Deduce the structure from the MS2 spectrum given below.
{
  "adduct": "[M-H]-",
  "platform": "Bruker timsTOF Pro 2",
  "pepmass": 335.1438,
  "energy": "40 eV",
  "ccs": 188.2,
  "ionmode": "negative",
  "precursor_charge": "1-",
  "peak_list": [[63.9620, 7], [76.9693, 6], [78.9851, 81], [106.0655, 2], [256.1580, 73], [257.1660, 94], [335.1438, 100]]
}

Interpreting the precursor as [M-H]- gives M = 335.1438 + 1.0073, i.e. 336.1511 Da.
Elemental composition C17H24N2O3S (+0.9 ppm, RDBE 7), picked from 50 formulas within 10 ppm.
Reading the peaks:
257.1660 C16H21N2O-, loss of CH2O2S
256.1580 C16H20N2O-, loss of CH3O2S
78.9851 CH3O2S-, loss of C16H20N2O
76.9693 CHO2S-, loss of C16H22N2O
63.9620 O2S-, loss of C17H23N2O
Matched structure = N-({bicyclo[2.2.1]heptan-2-yl}methyl)-3-methanesulfonamido-4-methylbenzamide, C17H24N2O3S, Cc1ccc(C(=O)NCC2CC3CCC2C3)cc1NS(C)(=O)=O
